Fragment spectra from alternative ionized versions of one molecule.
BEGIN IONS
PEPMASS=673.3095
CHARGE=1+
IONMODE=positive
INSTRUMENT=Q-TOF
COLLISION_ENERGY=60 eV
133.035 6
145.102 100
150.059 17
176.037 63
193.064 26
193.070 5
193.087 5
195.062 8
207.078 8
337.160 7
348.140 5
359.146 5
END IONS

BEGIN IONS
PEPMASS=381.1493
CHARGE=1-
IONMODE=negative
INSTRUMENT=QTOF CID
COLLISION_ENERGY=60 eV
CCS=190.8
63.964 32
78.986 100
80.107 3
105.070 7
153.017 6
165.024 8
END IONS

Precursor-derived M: 336.1511 from 673.3095 as [2M+H]+, 336.1511 from 381.1493 as [M+HCOO]-.
Proposed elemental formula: C17H24N2O3S. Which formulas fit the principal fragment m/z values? from the [M+HCOO]- precursor, 105.070 C8H9-; 78.986 CH3O2S-; 63.964 O2S-. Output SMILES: CC1CCC(NC(=O)N2CCC(S(C)(=O)=O)C2)c2ccccc21.
